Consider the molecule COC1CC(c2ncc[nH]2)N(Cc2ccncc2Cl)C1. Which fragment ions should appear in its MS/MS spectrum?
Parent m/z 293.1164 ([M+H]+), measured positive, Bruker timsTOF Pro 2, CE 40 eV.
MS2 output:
m/z, INTENSITY, ion
90.034, 2, C6H4N+
99.000, 2, 
126.011, 51, C6H5ClN+
157.077, 2, C10H9N2+
193.053, 100, C10H10ClN2+
225.080, 17, C11H14ClN2O+
Collision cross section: 159.2
